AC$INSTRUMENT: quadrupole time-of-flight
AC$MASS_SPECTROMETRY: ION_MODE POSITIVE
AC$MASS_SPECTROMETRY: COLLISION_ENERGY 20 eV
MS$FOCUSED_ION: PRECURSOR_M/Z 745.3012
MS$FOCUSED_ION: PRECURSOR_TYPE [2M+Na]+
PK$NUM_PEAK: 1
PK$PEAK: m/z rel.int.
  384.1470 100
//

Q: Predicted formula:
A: C17H23N5O2S
